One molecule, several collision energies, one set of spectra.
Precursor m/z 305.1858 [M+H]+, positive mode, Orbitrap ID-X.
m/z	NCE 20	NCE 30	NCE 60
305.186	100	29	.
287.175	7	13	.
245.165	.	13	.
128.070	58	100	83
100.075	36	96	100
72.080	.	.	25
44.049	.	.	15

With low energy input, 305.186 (C17H25N2O3+) is the prominent product ion; with high energy input, 100.075 (C5H10NO+) is.
{"fragments": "287.175 C17H23N2O2+, 245.165 C15H21N2O+, 128.070 C6H10NO2+, 100.075 C5H10NO+, 72.080 C4H10N+, 44.049 C2H6N+", "formula": "C17H24N2O3", "smiles": "C1(CC(=O)Nc2ccc(C(C)C)cc2)OCCN(CC)C1=O"}
